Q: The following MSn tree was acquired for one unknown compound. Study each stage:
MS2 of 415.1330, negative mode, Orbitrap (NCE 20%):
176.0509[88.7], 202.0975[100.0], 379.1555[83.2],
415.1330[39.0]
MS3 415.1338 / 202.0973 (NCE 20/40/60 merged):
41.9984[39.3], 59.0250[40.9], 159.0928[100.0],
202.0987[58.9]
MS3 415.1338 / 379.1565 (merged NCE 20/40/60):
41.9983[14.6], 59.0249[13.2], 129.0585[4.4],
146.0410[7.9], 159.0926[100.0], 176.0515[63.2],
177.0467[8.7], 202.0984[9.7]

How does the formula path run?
C21H21ClFN4O2-, minus C10H9ClFNO gives C11H12N3O-
C21H21ClFN4O2-, minus ClH gives C21H20FN4O2-
Q: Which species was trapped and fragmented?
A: [M+Cl]-
Q: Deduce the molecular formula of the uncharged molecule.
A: C21H21FN4O2
Q: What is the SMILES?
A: c1cccc2[nH]cc(CCNC(=O)NC3CC(=O)N(c4ccc(F)cc4)C3)c12
